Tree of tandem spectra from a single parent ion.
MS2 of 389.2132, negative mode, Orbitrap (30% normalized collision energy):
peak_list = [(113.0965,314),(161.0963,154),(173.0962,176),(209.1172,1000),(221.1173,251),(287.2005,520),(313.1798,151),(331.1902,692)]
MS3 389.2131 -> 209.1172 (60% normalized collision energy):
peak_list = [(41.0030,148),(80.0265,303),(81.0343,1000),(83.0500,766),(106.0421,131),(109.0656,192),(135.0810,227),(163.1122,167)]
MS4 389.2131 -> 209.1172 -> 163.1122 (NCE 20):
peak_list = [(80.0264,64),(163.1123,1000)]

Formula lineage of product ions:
C20H31F2O5- -(C8H14F2O2)-> C12H17O3- -(CH2O2)-> C11H15O-
{"adduct": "[M-H]-", "formula": "C20H32F2O5", "name": "Prostan-1-oic acid, 16,16-difluoro-11-hydroxy-9,15-dioxo-, (11alpha)-", "smiles": "C(=O)(O)CCCCCCC1C(=O)CC(O)C1CCC(=O)C(F)(F)CCCC"}
